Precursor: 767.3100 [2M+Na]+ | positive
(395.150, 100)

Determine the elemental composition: C19H21FN4O3. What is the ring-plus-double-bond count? 11. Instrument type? Bruker timsTOF Pro 2. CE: 20 eV. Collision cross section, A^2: 272.7.
